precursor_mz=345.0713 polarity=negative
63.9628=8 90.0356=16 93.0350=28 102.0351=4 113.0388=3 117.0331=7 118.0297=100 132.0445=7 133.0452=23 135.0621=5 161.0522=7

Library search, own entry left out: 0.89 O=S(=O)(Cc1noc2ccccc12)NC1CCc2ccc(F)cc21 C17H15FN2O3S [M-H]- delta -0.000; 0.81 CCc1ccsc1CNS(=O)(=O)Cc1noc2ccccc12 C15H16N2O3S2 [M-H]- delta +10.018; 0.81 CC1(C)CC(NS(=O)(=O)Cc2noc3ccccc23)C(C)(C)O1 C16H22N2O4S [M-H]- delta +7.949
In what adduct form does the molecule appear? [M-H]-
Formula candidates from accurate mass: C17H15FN2O3S (-0.5 ppm), C12H16ClFN6OS (+2.0 ppm), C14H14ClF3N4O (-6.5 ppm), C8H20FN6O2PS2 (-7.2 ppm); 114 CHNOPSFCl formulas within 10 ppm
What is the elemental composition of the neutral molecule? C17H15FN2O3S
Name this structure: 1-(1,2-benzoxazol-3-yl)-N-[(1R,2S)-2-(4-fluorophenyl)cyclopropyl]methanesulfonamide
Structure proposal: O=S(=O)(Cc1noc2ccccc12)NC1CC1c1ccc(F)cc1
Instrument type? Bruker timsTOF Pro 2
CE: 60 eV
Collision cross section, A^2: 176.2
